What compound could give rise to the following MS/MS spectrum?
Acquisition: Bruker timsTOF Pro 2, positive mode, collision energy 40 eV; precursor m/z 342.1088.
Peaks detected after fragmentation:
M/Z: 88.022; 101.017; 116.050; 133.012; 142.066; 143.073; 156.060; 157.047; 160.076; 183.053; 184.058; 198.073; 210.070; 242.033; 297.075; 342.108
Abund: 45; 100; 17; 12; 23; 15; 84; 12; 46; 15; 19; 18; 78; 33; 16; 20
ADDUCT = [M+H]+
FRAGMENTS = 198.073 C10H10F2NO+, 160.076 C10H10NO+, 143.073 C10H9N+
FORMULA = C15H17F2N3O2S
RDBE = 8
SMILES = CCc1nsc(N2CCOC(c3ccc(OC(F)F)cc3)C2)n1
